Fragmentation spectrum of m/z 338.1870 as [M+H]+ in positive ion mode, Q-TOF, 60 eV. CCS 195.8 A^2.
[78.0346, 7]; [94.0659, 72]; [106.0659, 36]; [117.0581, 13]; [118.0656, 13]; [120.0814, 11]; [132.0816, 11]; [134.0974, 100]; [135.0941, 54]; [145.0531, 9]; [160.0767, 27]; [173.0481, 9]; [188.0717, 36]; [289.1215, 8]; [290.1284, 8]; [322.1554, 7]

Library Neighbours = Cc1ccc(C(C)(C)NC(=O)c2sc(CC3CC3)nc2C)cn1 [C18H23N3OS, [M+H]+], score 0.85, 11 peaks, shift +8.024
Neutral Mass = 337.1790
Candidate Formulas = C20H23N3O2 (+2.1 ppm), C15H23F4N3O (+5.9 ppm), C13H28FN5S2 (+8.0 ppm); 30 CHNOPSFCl formulas within 10 ppm
Formula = C20H23N3O2
Fragments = 188.0717 C11H10NO2+; 160.0767 C10H10NO+; 135.0941 C8H11N2+; 134.0974 C9H12N+; 94.0659 C6H8N+
Smiles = n1cc(C(C)(C)NC(=O)c2ccc3c(c2)C(C)(C)C(=O)N3)ccc1C
